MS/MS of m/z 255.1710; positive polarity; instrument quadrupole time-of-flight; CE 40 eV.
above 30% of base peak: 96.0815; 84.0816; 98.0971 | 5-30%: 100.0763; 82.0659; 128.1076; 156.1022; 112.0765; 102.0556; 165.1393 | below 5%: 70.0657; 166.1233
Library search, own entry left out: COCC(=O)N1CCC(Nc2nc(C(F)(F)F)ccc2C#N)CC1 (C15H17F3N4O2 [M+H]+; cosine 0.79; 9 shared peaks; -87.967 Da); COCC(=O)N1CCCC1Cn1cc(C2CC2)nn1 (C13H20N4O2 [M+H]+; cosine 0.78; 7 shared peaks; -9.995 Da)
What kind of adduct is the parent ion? [M+H]+
Suggest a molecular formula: C13H22N2O3
Hallmark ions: 84.0816 = tetrahydropyridinium (piperidine type)
What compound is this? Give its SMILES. N1(C2CCCN(C(=O)COC)C2)CCCCC1=O
